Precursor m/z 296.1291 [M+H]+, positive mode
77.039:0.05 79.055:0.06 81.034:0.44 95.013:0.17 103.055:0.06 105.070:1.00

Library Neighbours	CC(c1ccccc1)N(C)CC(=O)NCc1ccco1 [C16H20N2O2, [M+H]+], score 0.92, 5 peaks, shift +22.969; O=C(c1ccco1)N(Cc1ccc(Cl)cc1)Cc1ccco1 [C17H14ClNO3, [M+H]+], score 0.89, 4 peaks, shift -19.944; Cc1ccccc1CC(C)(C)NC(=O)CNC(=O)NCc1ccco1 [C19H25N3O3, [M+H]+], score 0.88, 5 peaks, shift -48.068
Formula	C18H17NO3
Smiles	Cc1ccc(CN(Cc2ccco2)C(=O)c2ccco2)cc1
Instrument	Bruker timsTOF Pro 2
Collision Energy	40 eV
